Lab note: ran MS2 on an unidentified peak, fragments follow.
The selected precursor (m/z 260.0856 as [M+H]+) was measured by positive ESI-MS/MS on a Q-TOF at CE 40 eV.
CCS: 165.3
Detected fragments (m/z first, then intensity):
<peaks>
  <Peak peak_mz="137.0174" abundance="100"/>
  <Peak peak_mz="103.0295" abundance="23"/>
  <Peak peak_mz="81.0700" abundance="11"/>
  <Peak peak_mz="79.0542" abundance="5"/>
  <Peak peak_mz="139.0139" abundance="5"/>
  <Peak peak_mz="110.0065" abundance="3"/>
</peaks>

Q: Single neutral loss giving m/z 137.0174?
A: C7H9NO
Q: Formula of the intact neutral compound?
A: C13H13N3OS
Q: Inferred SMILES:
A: O=C(NC1CC2CC2C1)c1nc2cccnc2s1
